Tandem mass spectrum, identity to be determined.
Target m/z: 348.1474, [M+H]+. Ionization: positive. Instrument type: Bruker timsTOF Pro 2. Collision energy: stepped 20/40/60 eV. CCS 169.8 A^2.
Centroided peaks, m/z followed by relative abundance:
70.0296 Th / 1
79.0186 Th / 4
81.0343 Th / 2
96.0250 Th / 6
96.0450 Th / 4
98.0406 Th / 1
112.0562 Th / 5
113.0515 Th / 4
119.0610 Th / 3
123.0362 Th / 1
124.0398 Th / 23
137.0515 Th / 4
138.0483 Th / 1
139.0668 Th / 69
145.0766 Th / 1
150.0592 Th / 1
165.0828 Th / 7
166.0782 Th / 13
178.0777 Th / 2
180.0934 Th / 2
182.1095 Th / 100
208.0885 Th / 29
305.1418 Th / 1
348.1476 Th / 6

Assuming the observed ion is [M+H]+, M is 348.1474 - 1.0073 = 347.1401 Da.
Taking C16H18FN5O3 from the 64 candidates at 10 ppm (+2.2 ppm error, RDBE 10).
Peak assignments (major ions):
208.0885 C10H11FN3O+, loss of C6H8N2O2
182.1095 C9H13FN3+, loss of C7H6N2O3
166.0782 C8H9FN3+, loss of C8H10N2O3
139.0668 C7H8FN2+, loss of C9H11N3O3
124.0398 C6H6NO2+, loss of C10H13FN4O
Bond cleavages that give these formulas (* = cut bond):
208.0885 *C(=O)N1CCN(c2ncccc2F)CC1
182.1095 *N1CCN(c2ncccc2F)CC1
124.0398 *Cc1ccc(C(N)=O)o1
Formula C16H18FN5O3 - structure C1CN(c2ncccc2F)CCN1C(=O)NCc1ccc(C(N)=O)o1.
